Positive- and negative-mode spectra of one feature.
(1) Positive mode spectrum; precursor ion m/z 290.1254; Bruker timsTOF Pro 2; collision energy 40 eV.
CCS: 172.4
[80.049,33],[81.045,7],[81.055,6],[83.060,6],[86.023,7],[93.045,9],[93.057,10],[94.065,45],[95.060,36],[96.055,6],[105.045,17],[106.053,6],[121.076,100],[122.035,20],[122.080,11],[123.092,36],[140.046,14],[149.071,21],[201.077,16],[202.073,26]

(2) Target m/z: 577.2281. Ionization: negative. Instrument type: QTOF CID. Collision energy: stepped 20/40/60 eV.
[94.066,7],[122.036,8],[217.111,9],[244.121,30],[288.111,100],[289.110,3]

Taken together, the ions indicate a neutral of 289.1181 from 290.1254 as [M+H]+, 289.1177 from 577.2281 as [2M-H]-.
Q: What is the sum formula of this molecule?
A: C13H15N5O3
Q: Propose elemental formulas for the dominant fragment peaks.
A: from the [M+H]+ precursor, 202.073 C9H8N5O+, 149.071 C8H9N2O+, 123.092 C7H11N2+, 121.076 C7H9N2+, 95.060 C5H7N2+
Q: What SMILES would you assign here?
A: Cn1ncc(C2CC2)c1C(=O)Nc1cnn(CC(=O)O)c1
